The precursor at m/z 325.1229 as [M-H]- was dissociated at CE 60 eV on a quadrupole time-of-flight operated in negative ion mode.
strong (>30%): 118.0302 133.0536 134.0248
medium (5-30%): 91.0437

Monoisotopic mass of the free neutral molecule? 326.1300
Candidate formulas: C15H22N2O4S (+0.5 ppm), C15H25ClF2OS (+5.8 ppm), C12H24Cl2N4O2 (+7.8 ppm), C11H24ClN4O3P (+8.3 ppm), C18H24ClFS (+9.3 ppm); 54 CHNOPSFCl formulas within 10 ppm
Elemental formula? C15H22N2O4S
Give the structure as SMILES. CC(=O)Nc1ccc(S(=O)(=O)N2CCCCC2C(C)O)cc1
